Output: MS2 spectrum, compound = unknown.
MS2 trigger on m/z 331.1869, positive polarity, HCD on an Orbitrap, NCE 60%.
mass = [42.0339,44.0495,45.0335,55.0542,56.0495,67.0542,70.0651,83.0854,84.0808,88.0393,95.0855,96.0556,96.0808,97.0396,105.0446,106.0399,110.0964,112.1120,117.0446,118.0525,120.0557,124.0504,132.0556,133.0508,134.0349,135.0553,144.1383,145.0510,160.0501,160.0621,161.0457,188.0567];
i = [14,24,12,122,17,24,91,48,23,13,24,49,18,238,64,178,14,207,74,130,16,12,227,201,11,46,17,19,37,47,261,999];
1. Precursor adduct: [M+H]+
2. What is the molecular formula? C16H22N6O2
3. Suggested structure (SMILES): c1c(NC(=O)N2CCC(C)(COC)CC2)cnn1-c1ncccn1
